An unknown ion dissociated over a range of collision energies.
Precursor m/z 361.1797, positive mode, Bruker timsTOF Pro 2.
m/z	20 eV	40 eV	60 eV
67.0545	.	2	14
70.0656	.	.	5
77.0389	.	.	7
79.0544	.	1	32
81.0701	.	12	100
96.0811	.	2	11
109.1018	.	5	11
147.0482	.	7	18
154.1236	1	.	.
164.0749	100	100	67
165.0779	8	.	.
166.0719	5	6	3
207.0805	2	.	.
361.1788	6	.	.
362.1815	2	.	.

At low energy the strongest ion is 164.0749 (C6H14NO2S+), but at high energy 81.0701 (C6H9+) outgrows it.
Adduct	[M+H]+
Formula	C16H28N2O5S
Smiles	CC(NC(=O)NCC1CCCCS1(=O)=O)C1CC(C(=O)O)C1(C)C
